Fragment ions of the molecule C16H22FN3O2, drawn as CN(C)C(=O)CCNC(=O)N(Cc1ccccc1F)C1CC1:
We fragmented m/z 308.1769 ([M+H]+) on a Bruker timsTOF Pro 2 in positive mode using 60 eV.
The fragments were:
ABUNDANT, over 30%: 109.0456 [C7H6F+]. LESS ABUNDANT, 5 to 30%: 83.0303. LOW ABUNDANCE, up to 5%: 72.0457 [C3H6NO+] 100.0766 [C5H10NO+].
CCS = 171.2
